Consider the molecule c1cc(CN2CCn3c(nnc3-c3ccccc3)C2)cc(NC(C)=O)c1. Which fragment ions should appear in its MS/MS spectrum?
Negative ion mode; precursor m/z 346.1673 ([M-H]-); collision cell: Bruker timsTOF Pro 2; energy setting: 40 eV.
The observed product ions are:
strong (>30%): 106.067 147.069 148.076 157.064 158.072 278.142 346.166
medium (5-30%): 132.045
Collision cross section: 183.5
